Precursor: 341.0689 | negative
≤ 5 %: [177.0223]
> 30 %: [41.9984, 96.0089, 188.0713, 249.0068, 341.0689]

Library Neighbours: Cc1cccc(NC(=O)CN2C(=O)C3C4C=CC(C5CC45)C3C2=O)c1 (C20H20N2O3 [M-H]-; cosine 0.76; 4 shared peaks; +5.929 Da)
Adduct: [M-H]-
Formula: C18H15ClN2O3
Smiles: O=C(NN1C(=O)C2C3C=CC(C4CC34)C2C1=O)c1ccc(Cl)cc1
Instrument: Orbitrap ID-X, MSn scans merged into one pseudo-MS2
Collision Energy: stepped or merged NCE 20/40/45/60
